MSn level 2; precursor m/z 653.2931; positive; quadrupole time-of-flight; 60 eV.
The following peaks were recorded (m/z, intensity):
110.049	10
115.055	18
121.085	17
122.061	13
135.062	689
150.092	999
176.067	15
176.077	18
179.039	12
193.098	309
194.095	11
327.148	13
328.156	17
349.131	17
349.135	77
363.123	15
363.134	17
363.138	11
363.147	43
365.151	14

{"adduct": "[2M+H]+", "formula": "C19H19FN2O2", "smiles": "O1CCN(C)c2cc(C(=O)NC3CCc4cc(F)ccc43)ccc21"}
